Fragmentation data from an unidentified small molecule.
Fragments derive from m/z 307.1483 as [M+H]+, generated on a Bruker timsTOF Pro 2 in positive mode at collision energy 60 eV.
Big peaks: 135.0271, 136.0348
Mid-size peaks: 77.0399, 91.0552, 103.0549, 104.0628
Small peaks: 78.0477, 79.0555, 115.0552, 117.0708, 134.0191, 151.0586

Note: [M+H]+ assumed; M = 307.1483 - 1.0073 = 306.1410 Da.
Formula: C16H22N2O2S, +2.7 ppm, RDBE 7 (one of 34 candidates at 10 ppm).
Going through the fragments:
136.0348 C8H8S+, loss of C8H15N2O2
135.0271 C8H7S+, loss of C8H16N2O2
104.0628 C8H8+, loss of C8H15N2O2S
103.0549 C8H7+, loss of C8H16N2O2S
91.0552 C7H7+, loss of C9H16N2O2S; benzyl/tropylium
Compound: CSc1ccccc1C(C)NC(=O)NC1C=CC(CO)C1; Formula: C16H22N2O2S
